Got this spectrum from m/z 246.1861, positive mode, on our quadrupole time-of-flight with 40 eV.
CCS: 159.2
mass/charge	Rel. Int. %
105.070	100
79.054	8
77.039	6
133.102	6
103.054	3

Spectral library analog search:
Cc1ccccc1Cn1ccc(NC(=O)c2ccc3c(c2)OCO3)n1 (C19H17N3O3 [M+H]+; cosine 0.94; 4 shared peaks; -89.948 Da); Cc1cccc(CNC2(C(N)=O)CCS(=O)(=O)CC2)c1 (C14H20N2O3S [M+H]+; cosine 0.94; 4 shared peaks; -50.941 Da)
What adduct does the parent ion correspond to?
[M+H]+
Candidate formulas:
C13H24FNO2 (-1.2 ppm), C16H23NO (+3.5 ppm), C9H20FN7 (+9.8 ppm)
Predicted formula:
C16H23NO
What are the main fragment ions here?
133.102 C10H13+, 105.070 C8H9+, 79.054 C6H7+, 77.039 C6H5+
Which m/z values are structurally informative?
77.039 = phenyl
How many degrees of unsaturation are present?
6
Propose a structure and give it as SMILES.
CCC(NC1C=CC(CO)C1)c1ccc(C)cc1
